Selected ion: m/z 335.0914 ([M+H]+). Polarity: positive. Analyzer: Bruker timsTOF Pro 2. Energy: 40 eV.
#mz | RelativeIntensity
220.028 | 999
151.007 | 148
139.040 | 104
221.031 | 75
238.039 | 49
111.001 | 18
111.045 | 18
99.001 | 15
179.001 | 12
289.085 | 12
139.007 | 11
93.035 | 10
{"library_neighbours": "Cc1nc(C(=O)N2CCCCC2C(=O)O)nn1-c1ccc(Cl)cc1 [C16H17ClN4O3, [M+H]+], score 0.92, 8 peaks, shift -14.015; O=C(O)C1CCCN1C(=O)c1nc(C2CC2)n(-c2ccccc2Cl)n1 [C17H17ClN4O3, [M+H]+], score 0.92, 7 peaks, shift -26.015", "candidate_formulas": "C15H15ClN4O3 (+2.6 ppm), C9H16F2N2O9 (+5.2 ppm), C15H15ClF4N2 (-5.6 ppm), C10H15ClF4N4O2 (+6.5 ppm), C20H15ClN2O (-9.5 ppm); 98 CHNOPSFCl formulas within 10 ppm", "formula": "C15H15ClN4O3", "fragments": "220.028 C10H7ClN3O+", "smiles": "Cc1nc(C(=O)N2CCCC2C(=O)O)nn1-c1ccc(Cl)cc1"}
